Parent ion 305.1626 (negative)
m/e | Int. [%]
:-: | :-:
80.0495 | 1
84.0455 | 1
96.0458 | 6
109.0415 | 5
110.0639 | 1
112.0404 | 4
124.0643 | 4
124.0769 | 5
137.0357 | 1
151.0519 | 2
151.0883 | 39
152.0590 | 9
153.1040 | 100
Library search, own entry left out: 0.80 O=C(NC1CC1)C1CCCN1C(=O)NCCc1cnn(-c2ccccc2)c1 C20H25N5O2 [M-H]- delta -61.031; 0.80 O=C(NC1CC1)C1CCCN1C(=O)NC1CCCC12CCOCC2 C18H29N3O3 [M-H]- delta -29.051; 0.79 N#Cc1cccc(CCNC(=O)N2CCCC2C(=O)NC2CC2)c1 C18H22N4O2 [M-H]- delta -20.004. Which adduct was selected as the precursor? [M-H]-. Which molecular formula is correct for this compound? C15H22N4O3. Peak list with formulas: 153.1040 C8H13N2O-, 152.0590 C7H8N2O2-, 151.0883 C8H11N2O-. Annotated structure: c1(CC)onc(C)c1NC(=O)N1CCCC2C(=O)N(C)CC21. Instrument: Bruker timsTOF Pro 2. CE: 40 eV. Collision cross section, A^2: 176.0.
